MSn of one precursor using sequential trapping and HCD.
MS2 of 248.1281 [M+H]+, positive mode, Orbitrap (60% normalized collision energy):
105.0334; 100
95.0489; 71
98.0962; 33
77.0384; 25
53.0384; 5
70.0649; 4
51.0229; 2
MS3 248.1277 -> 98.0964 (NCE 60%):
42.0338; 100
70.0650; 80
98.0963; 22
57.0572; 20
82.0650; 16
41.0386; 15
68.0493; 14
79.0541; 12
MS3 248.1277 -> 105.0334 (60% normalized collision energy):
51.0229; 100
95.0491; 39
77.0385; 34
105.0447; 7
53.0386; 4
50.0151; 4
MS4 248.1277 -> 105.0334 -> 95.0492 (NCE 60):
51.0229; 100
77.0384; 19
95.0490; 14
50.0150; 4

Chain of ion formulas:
C14H18NO3+ -(C8H6O3)-> C6H12N+
C14H18NO3+ -(C7H13NO2)-> C7H5O+
{"formula": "C14H17NO3", "smiles": "CC1(C(=O)O)CCCCN1C(=O)c1ccccc1"}
